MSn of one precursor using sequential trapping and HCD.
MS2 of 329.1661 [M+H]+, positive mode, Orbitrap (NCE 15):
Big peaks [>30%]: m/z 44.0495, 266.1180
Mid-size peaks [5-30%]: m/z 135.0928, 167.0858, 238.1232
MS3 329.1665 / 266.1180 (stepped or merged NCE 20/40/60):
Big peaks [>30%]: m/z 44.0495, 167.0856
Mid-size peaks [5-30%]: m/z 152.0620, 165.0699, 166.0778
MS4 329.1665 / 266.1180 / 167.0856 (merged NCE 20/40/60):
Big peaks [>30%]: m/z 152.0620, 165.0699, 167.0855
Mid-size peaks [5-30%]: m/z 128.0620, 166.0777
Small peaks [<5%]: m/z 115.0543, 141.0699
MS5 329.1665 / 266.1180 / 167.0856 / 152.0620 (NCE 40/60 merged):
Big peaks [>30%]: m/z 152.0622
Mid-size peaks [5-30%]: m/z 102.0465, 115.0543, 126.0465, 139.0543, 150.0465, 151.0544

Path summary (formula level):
C19H22FN2O2+, minus C2H6FN gives C17H16NO2+, minus C4H5NO2 gives C13H11+, minus CH3 gives C12H8+
FORMULA: C19H21FN2O2
SMILES: CC(NC(=O)C(c1ccccc1)c1ccccc1)C(=O)NCCF
